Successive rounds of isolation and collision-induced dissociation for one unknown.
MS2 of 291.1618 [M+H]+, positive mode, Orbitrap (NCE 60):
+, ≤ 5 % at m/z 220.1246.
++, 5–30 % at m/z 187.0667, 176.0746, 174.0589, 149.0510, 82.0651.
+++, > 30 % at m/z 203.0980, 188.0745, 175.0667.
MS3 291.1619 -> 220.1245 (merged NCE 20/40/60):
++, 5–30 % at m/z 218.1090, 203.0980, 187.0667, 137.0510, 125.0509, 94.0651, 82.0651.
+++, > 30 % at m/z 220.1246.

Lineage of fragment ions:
C15H20FN4O+ -(C3H5NO)-> C12H15FN3+
Q: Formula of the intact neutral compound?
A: C15H19FN4O
Q: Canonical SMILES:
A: CCNC(=O)N1CCC(c2nc3c(F)cccc3[nH]2)CC1
